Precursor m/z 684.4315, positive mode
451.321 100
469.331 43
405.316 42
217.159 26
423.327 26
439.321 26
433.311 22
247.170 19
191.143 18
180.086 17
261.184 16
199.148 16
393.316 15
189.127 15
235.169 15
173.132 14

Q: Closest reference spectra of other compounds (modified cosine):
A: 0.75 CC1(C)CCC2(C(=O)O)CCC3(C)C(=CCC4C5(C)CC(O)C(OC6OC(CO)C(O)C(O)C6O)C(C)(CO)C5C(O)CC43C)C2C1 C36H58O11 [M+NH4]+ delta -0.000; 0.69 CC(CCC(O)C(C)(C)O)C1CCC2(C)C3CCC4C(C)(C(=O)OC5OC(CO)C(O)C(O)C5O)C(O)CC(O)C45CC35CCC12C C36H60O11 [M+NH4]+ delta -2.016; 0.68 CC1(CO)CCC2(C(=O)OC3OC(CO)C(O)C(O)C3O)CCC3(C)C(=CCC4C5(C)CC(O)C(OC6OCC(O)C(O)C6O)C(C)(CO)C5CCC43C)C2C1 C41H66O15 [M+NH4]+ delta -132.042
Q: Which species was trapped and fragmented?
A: [M+NH4]+
Q: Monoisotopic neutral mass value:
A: 666.3979
Q: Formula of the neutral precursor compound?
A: C36H58O11
Q: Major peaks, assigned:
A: 469.331 C30H45O4+; 451.321 C30H43O3+; 439.321 C29H43O3+; 433.311 C30H41O2+; 423.327 C29H43O2+; 405.316 C29H41O+; 247.170 C16H23O2+; 217.159 C15H21O+
Q: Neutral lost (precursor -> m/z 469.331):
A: C6H17NO7
Q: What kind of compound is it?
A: Lipids and lipid-like molecules > Prenol lipids > Terpene glycosides
Q: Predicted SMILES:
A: CC1(C)CCC2(C(=O)OC3OC(CO)C(O)C(O)C3O)CCC3(C)C(=CCC4C5(C)CC(O)C(O)C(C)(CO)C5C(O)CC43C)C2C1
Q: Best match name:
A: chebuloside II
Q: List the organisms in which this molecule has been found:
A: Siphoneugena densiflora, Combretum quadrangulare, Terminalia macroptera, Terminalia chebula, among others
Q: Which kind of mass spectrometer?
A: Orbitrap ID-X
Q: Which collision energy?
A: 20% (normalized)
